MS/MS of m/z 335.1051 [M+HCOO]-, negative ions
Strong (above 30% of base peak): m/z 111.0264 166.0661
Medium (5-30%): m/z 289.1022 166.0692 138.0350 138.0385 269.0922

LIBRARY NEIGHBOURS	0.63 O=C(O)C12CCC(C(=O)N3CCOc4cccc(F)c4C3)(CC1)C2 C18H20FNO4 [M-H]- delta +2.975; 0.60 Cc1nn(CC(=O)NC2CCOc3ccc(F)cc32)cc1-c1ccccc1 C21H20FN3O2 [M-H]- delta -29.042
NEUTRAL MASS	290.1067
CANDIDATE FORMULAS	C15H15FN2O3 (+0.8 ppm), C11H14N8S (+2.4 ppm), C8H20FN2O6P (+8.9 ppm); 40 CHNOPSFCl formulas within 10 ppm
FORMULA	C15H15FN2O3
FRAGMENTS	289.1022 C15H14FN2O3-; 269.0922 C15H13N2O3-; 166.0692 C9H9FNO-; 111.0264 C6H4FO-
NAME	1-(6-fluoro-3,4-dihydro-2H-1-benzopyran-4-yl)-3-[(furan-3-yl)methyl]urea
SMILES	O=C(NCc1ccoc1)NC1CCOc2ccc(F)cc21
INSTRUMENT	Bruker timsTOF Pro 2
COLLISION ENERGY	20/40/60 eV combined
CCS	177.1
